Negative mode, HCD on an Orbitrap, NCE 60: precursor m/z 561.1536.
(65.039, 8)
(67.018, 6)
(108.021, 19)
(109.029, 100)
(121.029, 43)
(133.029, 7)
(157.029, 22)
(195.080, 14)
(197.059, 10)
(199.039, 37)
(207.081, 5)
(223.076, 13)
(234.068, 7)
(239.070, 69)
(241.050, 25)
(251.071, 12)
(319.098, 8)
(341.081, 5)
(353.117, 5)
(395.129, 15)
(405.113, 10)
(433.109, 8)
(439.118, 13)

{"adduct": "[M-H]-", "candidate_formulas": "C36H20F2N4O (+0.6 ppm), C19H25ClF2N10O6 (-1.1 ppm), C29H33Cl2FN2O2S (-2.7 ppm), C34H26O8 (-3.4 ppm), C24H30ClF3N4O4S (-3.5 ppm); 355 CHNOPSFCl formulas within 5 ppm", "formula": "C34H26O8", "fragments": "239.070 C15H11O3-; 121.029 C7H5O2-; 109.029 C6H5O2-", "np_class": "Shikimates and Phenylpropanoids > Isoflavonoids > 2-arylbenzofurans", "smiles": "CC1=CC2c3c(O)cc(-c4cc5ccc(O)cc5o4)cc3OC3(c4ccc(O)cc4O)Oc4cc(O)ccc4C(C1)C23", "name": "Albanol A"}
